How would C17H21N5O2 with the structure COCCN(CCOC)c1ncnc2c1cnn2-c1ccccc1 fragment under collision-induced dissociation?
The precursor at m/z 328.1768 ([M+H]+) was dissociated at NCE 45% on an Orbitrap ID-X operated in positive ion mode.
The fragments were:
+++ > 30 %: m/z 296.1507 / 238.1086
++ 5–30 %: m/z 328.1768 / 270.1352 / 264.1242 / 59.0489
+ ≤ 5 %: m/z 250.1088 / 211.0979
